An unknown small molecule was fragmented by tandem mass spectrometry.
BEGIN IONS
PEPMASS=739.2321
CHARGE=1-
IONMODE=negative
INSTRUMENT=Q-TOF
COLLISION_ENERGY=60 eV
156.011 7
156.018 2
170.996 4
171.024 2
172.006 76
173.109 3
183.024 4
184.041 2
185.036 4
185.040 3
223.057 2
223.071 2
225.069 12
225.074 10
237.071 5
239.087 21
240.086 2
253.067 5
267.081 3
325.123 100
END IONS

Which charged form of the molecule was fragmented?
[2M-H]-
Formula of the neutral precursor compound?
C16H22N2O6S
Which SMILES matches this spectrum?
CCC1CN(c2ccc(S(N)(=O)=O)cc2C(=O)O)CC2(CCOC2)O1
